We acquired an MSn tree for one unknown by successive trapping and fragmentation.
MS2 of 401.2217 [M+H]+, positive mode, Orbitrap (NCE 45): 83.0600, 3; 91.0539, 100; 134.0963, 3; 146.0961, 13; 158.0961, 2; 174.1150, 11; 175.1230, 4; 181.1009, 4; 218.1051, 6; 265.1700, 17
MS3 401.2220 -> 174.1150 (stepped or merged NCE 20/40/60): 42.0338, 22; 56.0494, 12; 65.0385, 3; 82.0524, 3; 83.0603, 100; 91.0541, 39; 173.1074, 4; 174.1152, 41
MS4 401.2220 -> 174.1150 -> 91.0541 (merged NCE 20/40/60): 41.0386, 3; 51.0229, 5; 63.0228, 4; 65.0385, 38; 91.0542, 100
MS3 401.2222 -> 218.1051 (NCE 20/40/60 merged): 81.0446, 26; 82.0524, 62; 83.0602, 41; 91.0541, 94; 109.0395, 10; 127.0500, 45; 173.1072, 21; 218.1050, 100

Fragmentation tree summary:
C26H29N2O2+ -(C15H15O2)-> C11H14N2+ -(C4H7N2)-> C7H7+
C26H29N2O2+ -(C14H15)-> C12H14N2O2+
Formula: C26H28N2O2
Smiles: O=C(OCc1ccccc1)C1CN(Cc2ccccc2)CCN1Cc1ccccc1
